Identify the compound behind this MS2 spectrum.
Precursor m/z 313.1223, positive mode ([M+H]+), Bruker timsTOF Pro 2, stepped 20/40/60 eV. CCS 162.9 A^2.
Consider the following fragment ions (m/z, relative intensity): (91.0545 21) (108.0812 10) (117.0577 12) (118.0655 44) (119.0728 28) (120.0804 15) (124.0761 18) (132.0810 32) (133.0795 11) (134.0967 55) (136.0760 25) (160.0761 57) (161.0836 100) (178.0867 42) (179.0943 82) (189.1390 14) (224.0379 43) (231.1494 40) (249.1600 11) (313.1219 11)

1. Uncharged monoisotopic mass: 312.1144
2. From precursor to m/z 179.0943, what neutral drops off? C4H8NO2S
3. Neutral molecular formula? C14H20N2O4S
4. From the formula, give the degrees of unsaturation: 6
5. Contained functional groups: carboxylic acid, aniline nitrogen, sulfonamide, benzene ring, pyrrolidine
6. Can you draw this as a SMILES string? CN(c1cccc(CCC(=O)O)c1)S(=O)(=O)N1CCCC1
